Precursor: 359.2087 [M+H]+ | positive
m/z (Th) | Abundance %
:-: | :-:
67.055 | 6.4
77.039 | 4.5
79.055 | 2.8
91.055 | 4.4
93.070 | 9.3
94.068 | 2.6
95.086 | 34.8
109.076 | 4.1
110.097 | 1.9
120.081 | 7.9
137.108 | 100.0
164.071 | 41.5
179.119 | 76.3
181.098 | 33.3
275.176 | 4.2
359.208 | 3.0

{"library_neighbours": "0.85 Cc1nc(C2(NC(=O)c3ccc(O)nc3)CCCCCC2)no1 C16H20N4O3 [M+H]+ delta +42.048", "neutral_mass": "358.2005", "candidate_formulas": "C12H26N10OS (+0.7 ppm), C19H26N4O3 (+2.6 ppm), C16H27F5N2O (-8.2 ppm), C12H31N4O6P (+9.2 ppm), C16H28ClFN6 (-9.4 ppm); 43 CHNOPSFCl formulas within 10 ppm", "formula": "C19H26N4O3", "smiles": "C(=O)(NC1(c2noc(C)n2)CCCCCC1)c1noc2c1CCCCC2", "instrument": "Bruker timsTOF Pro 2", "collision_energy": "20/40/60 eV combined", "ccs": "189.3"}
